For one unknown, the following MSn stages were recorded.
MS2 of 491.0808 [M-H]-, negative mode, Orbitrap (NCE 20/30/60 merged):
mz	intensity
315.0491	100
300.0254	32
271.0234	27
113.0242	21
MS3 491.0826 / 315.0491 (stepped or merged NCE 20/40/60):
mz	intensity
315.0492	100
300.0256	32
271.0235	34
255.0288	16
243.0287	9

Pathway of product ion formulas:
C22H19O13-, minus C6H8O6 gives C16H11O7-
1. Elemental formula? C22H20O13
2. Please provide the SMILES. COc1cc(-c2oc3cc(O)cc(O)c3c(=O)c2OC2OC(C(=O)O)C(O)C(O)C2O)ccc1O
3. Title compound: Isorhamnetin 3-glucuronide
